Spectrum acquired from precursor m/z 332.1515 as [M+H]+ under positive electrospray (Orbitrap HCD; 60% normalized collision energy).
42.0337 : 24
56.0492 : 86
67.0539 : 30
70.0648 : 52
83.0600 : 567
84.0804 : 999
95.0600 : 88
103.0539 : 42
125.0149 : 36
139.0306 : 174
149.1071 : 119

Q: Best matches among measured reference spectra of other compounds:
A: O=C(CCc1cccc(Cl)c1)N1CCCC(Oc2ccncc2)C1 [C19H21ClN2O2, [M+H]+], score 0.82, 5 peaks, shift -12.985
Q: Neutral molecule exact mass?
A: 331.1451
Q: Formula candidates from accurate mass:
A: C10H26ClN5O3S (-0.8 ppm), C18H22ClN3O (-2.8 ppm), C15H25NO5S (-3.4 ppm), C13H24F3NO3S (+4.0 ppm); 23 CHNOPSFCl formulas within 5 ppm
Q: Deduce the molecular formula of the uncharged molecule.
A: C18H22ClN3O
Q: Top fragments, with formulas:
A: 139.0306 C8H8Cl+; 84.0804 C5H10N+; 83.0600 C4H7N2+
Q: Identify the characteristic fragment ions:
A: 125.0149 = chlorobenzyl; 84.0804 = tetrahydropyridinium (piperidine type)
Q: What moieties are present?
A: amide, benzene ring, piperidine, pyrazole, aryl chloride
Q: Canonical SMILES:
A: Cn1nccc1C1CCCCN1C(=O)CCc1cccc(Cl)c1
